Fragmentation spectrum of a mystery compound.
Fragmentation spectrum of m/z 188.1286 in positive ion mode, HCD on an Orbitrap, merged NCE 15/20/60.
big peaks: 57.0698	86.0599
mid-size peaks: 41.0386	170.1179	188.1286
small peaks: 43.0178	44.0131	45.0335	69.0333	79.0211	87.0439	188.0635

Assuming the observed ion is [M+H]+, M is 188.1286 - 1.0073 = 187.1213 Da.
Only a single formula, C9H17NO3, lies within 5 ppm of the measured mass (+2.6 ppm, RDBE 2).
Candidate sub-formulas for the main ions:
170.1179 C9H16NO2+, loss of water (H2O)
86.0599 C4H8NO+, loss of C5H10O2
69.0333 C4H5O+, loss of C5H13NO2
57.0698 C4H9+, loss of C5H9NO3; butyl cation
45.0335 C2H5O+, loss of C7H13NO2
43.0178 C2H3O+, loss of C7H15NO2
41.0386 C3H5+, loss of C6H13NO3
Fragment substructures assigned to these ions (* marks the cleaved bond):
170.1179 *C(=O)CCCNC(=O)C(C)(C)C
57.0698 *C(C)(C)C
Compound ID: Pivagabine; molecular formula C9H17NO3; SMILES CC(C)(C)C(=O)NCCCC(=O)O
